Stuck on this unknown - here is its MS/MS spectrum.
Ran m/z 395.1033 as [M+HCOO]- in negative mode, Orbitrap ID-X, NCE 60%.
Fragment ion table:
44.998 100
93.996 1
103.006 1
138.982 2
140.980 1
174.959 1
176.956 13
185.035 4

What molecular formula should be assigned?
C15H18N4O4S
Give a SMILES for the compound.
CS(=O)(=O)N1CCN(C(=O)Cn2c(=O)cnc3ccccc32)CC1
